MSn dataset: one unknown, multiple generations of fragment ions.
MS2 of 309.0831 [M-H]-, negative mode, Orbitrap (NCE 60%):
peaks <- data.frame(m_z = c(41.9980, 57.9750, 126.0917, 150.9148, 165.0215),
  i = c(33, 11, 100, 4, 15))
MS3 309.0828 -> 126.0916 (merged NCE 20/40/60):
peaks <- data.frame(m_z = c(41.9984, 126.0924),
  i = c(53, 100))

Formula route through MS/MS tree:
C15H18ClN2OS- -(C8H6ClNS)-> C7H12NO-
- Elemental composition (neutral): C15H19ClN2OS
- Please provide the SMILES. Cc1ccc(NC(=S)NC(=O)C2CCCCC2)cc1Cl
